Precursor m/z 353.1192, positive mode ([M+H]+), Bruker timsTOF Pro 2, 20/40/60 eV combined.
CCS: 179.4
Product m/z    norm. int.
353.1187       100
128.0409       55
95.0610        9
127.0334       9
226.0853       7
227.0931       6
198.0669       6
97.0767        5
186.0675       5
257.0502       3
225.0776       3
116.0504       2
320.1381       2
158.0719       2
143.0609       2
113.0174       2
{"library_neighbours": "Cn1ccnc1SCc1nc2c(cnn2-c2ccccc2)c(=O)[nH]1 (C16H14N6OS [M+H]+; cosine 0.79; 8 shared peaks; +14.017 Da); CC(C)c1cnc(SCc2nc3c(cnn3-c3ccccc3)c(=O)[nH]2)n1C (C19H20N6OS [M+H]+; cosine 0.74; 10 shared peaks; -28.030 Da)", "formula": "C17H16N6OS", "rdbe": "13", "smiles": "c1(CSc2nc(C)c(C)[nH]2)nc2c(cnn2-c2ccccc2)c(=O)[nH]1"}
